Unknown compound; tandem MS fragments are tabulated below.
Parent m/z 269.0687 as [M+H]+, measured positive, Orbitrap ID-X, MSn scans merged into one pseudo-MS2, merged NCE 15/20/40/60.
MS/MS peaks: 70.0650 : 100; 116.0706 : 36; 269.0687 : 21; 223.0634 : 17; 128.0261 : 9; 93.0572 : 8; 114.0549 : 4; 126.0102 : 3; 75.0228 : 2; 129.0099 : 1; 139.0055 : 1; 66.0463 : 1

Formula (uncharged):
C12H13ClN2O3
Annotated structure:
c1(NC(=O)N2CCCC2C(=O)O)cccc(Cl)c1
